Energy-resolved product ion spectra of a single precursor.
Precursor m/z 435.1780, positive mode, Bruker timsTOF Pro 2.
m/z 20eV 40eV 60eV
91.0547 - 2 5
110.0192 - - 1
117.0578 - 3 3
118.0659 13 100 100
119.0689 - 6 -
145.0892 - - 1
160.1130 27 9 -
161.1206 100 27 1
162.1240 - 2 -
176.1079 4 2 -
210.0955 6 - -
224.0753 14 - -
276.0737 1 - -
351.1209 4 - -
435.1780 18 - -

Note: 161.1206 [C11H15N+] is the top peak at low CE, replaced by 118.0659 [C8H8N+] once the energy is high.
{"adduct": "[M+H]+", "fragments": "224.0753 C11H14NO2S+, 161.1206 C11H15N+, 160.1130 C11H14N+, 118.0659 C8H8N+", "formula": "C22H30N2O3S2", "smiles": "CC(C)C1CN(S(=O)(=O)c2ccc(CCNC(=O)C(C)(C)C)s2)c2ccccc21"}
